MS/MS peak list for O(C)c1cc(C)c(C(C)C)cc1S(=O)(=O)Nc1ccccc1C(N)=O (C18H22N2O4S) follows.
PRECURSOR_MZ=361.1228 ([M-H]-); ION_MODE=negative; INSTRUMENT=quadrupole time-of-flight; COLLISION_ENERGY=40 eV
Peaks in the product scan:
strong (>30%): 238.1235 361.1215 [C18H21N2O4S-] 239.1306 318.1160 [C17H20NO3S-] 343.1115 [C18H19N2O3S-]
medium (5-30%): 331.0751 [C16H15N2O4S-] 281.1298 224.1085 282.1370 288.0698 [C15H14NO3S-] 117.0460 [C7H5N2-] 263.1195
CCS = 183.9
